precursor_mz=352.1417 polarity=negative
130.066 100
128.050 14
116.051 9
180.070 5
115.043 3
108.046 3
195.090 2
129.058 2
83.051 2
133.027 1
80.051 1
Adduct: [M-H]-
Candidate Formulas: C18H19N5O3 (+0.5 ppm), C10H23F4N5O2S (-5.3 ppm), C15H29Cl2N3S (+8.6 ppm); 53 CHNOPSFCl formulas within 10 ppm
Formula: C18H19N5O3
Fragments: 130.066 C9H8N-, 128.050 C9H6N-, 116.051 C8H6N-
Smiles: Cn1c(C(=O)N2CC3COCC3(c3nnc(N)o3)C2)cc2ccccc21
Instrument: Bruker timsTOF Pro 2
Collision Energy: 60 eV
Ccs: 185.2
